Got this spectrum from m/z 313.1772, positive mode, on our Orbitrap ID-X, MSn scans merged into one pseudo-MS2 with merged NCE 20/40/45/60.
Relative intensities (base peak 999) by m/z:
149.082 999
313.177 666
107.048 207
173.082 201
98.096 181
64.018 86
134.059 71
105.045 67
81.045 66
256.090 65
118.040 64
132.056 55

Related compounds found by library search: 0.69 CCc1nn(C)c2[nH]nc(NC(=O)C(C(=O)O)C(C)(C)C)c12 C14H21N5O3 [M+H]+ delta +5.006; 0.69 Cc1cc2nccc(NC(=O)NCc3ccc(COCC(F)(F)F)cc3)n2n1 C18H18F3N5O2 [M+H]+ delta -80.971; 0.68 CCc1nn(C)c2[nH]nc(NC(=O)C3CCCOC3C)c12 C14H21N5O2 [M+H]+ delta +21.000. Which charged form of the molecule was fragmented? [M+H]+. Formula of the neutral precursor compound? C16H20N6O. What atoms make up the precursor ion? C16H21N6O+. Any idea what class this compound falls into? Organoheterocyclic compounds > Piperidines > N-acylpiperidines. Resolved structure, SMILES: CC1CCN(C(=O)CC#N)CC1N(C)c1ncnc2[nH]ccc12. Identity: Tofacitinib.
